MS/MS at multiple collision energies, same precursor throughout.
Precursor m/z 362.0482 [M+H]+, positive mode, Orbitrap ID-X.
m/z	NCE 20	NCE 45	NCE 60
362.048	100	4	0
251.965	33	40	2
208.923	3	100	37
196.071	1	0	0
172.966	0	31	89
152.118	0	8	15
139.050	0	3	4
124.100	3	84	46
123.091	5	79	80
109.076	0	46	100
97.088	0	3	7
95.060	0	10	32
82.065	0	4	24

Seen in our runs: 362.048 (C14H18Cl2N3O2S+) tops the low-energy scan, 109.076 (C6H9N2+) tops the high-energy scan.
Which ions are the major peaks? 251.965 C8H8Cl2NO2S+, 208.923 C6H3Cl2O2S+, 152.118 C8H14N3+, 124.100 C7H12N2+, 123.091 C7H11N2+, 109.076 C6H9N2+, 95.060 C5H7N2+
What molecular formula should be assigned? C14H17Cl2N3O2S
Structure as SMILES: CCn1ncc(CN(C)S(=O)(=O)c2cc(Cl)ccc2Cl)c1C
Give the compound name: 2,5-dichloro-N-[(1-ethyl-5-methyl-1H-pyrazol-4-yl)methyl]-N-methylbenzenesulfonamide
